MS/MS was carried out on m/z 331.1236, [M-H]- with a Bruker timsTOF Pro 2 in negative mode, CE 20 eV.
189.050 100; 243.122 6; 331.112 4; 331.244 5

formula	C16H20N4O2S
precursor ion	C16H19N4O2S-
fragments	189.050 C10H9N2S-
smiles	Cc1cc(-c2ncccc2NC(=O)NC(C)C(=O)N(C)C)cs1
